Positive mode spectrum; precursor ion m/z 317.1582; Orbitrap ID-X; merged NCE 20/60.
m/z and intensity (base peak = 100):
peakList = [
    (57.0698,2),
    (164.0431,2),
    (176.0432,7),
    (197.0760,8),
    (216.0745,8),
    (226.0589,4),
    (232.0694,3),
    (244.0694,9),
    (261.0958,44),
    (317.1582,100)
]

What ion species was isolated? [M+H]+
Q: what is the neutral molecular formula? C14H19F3N4O
Structure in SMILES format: CC(C)(C)NC(=O)C1CCN(c2cc(C(F)(F)F)ncn2)C1
Name: N-tert-butyl-1-[6-(trifluoromethyl)pyrimidin-4-yl]pyrrolidine-3-carboxamide
